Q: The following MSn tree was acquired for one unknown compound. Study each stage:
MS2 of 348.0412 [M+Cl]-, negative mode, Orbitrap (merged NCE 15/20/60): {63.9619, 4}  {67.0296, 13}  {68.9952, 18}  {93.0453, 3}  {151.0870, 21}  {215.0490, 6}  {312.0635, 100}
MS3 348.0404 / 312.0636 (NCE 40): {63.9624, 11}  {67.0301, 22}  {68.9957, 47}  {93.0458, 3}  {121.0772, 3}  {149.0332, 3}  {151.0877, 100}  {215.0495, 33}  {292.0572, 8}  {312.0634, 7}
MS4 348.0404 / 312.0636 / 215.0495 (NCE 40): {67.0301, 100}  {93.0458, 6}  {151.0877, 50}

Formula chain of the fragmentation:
C10H14ClF3N3O3S-, minus ClH gives C10H13F3N3O3S-, minus C2H2F3N gives C8H11N2O3S-
1. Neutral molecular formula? C10H14F3N3O3S
2. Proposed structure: O=S(=O)(NCC(F)(F)F)c1cnn(C2CCOCC2)c1
